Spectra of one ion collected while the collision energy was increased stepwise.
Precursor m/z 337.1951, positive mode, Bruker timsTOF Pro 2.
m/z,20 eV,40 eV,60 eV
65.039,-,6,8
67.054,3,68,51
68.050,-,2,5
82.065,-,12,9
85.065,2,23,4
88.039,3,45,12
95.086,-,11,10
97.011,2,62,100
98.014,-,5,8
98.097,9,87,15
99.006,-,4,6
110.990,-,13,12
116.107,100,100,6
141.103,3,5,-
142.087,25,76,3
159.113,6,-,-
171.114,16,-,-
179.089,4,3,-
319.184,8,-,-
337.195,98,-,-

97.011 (C5H5S+) becomes the base peak at high energy, while 116.107 (C6H14NO+) holds that role at low energy.
ADDUCT: [M+H]+
FRAGMENTS: 171.114 C8H15N2O2+; 142.087 C7H12NO2+; 116.107 C6H14NO+; 98.097 C6H12N+; 97.011 C5H5S+; 95.086 C7H11+; 85.065 C5H9O+; 82.065 C5H8N+
FORMULA: C18H28N2O2S
SMILES: CN(CC1CC(O)C1)C(=O)NCC1(c2cccs2)CCCCC1
